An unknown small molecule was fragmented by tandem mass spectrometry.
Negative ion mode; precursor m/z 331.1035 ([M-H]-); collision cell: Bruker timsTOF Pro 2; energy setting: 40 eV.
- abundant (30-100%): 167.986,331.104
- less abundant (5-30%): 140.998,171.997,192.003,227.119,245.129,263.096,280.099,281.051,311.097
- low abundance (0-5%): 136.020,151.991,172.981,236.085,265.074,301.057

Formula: C15H19ClF2N2O2
Smiles: CC1CC(C(=O)Nc2ccc(OC(F)F)c(Cl)c2)CCN1C
Name: (2S,4S)-N-[3-chloro-4-(difluoromethoxy)phenyl]-1,2-dimethylpiperidine-4-carboxamide
